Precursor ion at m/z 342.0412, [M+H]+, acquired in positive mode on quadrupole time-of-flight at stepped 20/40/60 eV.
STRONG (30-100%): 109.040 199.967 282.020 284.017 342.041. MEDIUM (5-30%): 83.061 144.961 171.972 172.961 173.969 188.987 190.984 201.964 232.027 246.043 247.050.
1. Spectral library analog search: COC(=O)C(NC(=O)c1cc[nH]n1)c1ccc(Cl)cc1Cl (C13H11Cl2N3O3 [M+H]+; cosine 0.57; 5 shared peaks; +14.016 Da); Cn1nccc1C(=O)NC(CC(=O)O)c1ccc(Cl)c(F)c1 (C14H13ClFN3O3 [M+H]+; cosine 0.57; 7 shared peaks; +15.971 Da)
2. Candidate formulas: C14H13Cl2N3O3 (+1.5 ppm), C19H8N3O2P (-4.4 ppm), C15H13F2NO2S2 (-4.8 ppm), C9H13Cl2F4N3O2 (+5.4 ppm); 114 CHNOPSFCl formulas within 10 ppm
3. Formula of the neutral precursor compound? C14H13Cl2N3O3
4. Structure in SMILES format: COC(=O)C(NC(=O)c1ccnn1C)c1ccc(Cl)cc1Cl
